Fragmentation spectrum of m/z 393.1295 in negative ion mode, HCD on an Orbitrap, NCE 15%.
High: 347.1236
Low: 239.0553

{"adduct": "[M+HCOO]-", "neutral_mass": "348.1310", "candidate_formulas": "C16H15F3N6 (+0.8 ppm), C18H21FN2O2S (+1.5 ppm), C10H17FN8O5 (+2.0 ppm), C8H22F2N8OS2 (-3.8 ppm); 40 CHNOPSFCl formulas within 5 ppm", "formula": "C16H15F3N6", "fragments": "347.1236 C16H14F3N6-", "neutral_losses": "CH2O2 (formic acid from the adduct) to 347.1236", "smiles": "Cc1c(CNc2cc(C(F)(F)F)nc(-c3cccnc3)n2)cnn1C"}
